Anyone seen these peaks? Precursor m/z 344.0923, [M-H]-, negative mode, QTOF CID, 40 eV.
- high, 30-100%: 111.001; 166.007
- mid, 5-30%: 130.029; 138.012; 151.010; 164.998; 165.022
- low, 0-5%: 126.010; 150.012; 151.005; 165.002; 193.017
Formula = C16H16ClN5O2
Name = 1-(4-chlorophenyl)-4-hydroxy-N-[2-(1-methyl-1H-pyrazol-5-yl)ethyl]-1H-pyrazole-3-carboxamide
Smiles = Cn1nccc1CCNC(=O)c1nn(-c2ccc(Cl)cc2)cc1O
